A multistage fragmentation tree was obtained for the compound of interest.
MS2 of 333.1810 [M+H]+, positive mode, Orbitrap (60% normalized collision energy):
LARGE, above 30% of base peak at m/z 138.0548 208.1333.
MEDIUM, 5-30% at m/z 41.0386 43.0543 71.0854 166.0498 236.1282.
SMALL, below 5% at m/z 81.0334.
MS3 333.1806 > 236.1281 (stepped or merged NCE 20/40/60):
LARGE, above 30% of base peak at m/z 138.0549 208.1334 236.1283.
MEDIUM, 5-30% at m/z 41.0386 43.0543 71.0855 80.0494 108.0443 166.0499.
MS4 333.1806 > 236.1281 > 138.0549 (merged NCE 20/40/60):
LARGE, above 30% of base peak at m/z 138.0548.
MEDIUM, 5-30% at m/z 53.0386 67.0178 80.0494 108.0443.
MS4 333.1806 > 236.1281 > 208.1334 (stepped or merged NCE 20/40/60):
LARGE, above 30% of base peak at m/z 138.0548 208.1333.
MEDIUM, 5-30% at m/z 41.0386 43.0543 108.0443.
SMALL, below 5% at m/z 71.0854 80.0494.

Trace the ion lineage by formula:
C18H25N2O4+ -(C5H7NO)-> C13H18NO3+ -(C6H10O)-> C7H8NO2+
C18H25N2O4+ -(C5H7NO)-> C13H18NO3+ -(CO)-> C12H18NO2+
Question: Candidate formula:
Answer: C18H24N2O4
Question: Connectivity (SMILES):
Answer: Cc1c(OCC(=O)NCc2ccco2)c(=O)ccn1CCC(C)C
